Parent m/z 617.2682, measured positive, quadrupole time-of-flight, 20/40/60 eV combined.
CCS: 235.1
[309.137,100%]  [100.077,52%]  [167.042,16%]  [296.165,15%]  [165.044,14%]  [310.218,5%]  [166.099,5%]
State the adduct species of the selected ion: [2M+H]+. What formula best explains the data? C16H21ClN2O2. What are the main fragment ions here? 309.137 C16H22ClN2O2+, 100.077 C5H10NO+. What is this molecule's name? (2R,4R)-N-[(1S)-7-chloro-1,2,3,4-tetrahydronaphthalen-1-yl]-4-methoxypyrrolidine-2-carboxamide. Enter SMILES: COC1CNC(C(=O)NC2CCCc3ccc(Cl)cc32)C1.
